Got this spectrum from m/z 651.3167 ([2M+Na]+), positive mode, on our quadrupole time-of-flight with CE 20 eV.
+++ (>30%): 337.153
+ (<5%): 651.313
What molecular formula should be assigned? C18H22N2O3
Ring/double-bond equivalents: 9
